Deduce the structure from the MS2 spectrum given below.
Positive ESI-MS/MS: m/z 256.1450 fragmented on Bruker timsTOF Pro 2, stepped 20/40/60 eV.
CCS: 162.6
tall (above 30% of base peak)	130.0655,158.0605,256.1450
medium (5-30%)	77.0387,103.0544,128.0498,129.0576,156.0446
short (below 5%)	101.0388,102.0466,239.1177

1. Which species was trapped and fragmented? [M+H]+
2. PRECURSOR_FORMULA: C15H18N3O+
3. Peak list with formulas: 158.0605 C10H8NO+; 130.0655 C9H8N+; 129.0576 C9H7N+
4. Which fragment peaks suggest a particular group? 77.0387 = phenyl
5. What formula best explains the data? C15H17N3O
6. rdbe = 9
7. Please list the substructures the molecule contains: amide, secondary amine, benzene ring, pyridine, piperazine
8. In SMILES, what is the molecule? n1cccc2c(C(=O)N3CCNC(C)C3)cccc12
